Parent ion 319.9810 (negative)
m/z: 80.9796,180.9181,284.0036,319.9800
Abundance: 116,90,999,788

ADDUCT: [M-H]-
FORMULA: C11H12ClNO4S2
PRECURSOR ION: C11H11ClNO4S2-
SMILES: COC(CNS(=O)(=O)c1ccc(Cl)s1)c1ccco1
INSTRUMENT: Orbitrap ID-X
COLLISION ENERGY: 20% (normalized)
